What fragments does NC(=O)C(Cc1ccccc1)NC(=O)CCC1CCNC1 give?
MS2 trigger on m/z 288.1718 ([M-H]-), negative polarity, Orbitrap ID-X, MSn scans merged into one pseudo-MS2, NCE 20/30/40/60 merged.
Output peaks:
41.998 (71), 141.103 (84), 146.060 (100), 246.160 (4), 288.171 (14)
